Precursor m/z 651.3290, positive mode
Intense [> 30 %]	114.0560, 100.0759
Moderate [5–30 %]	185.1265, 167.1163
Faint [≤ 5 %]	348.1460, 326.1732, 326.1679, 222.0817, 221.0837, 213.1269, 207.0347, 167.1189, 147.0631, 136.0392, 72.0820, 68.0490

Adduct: [2M+H]+
Formula: C13H22F3N3O3
Groups: carboxylic acid, amide, secondary amine, tertiary amine, pyrrolidine, trifluoromethyl
Smiles: CCN(CCN(C)CC(F)(F)F)C(=O)C1CCC(C(=O)O)N1
Instrument: Bruker timsTOF Pro 2
Collision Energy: 60 eV
Ccs: 242.7
